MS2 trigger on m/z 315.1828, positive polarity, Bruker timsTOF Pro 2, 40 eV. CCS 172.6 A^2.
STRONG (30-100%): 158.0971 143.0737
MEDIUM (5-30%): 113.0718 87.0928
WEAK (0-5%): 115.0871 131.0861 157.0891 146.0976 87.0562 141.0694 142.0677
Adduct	[M+H]+
Neutral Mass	314.1743
Candidate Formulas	C17H22N4O2 (+4.0 ppm), C17H30OS2 (+5.5 ppm), C9H26N6O4S (+6.0 ppm), C12H20F2N8 (-7.6 ppm); 26 CHNOPSFCl formulas within 10 ppm
Formula	C17H22N4O2
Smiles	C1(C)C(=O)NCCN1C(=O)NCCc1c[nH]c2cc(C)ccc12
